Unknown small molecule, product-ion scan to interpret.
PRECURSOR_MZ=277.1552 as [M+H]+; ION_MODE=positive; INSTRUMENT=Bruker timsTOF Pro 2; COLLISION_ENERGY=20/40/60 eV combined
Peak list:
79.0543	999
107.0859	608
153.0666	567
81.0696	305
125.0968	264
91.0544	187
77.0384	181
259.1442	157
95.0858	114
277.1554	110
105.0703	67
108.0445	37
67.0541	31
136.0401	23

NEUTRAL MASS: 276.1474
PRECURSOR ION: C15H21N2O3+
FRAGMENTS: 153.0666 C7H9N2O2+; 125.0968 C8H13O+; 107.0859 C8H11+; 81.0696 C6H9+; 79.0543 C6H7+
FORMULA: C15H20N2O3
RDBE: 7
GROUPS: amide
SMILES: O=C(NC1CCOC12CCCC2)c1cc(C2CC2)no1
NAME: 3-cyclopropyl-N-{1-oxaspiro[4.4]nonan-4-yl}-1,2-oxazole-5-carboxamide
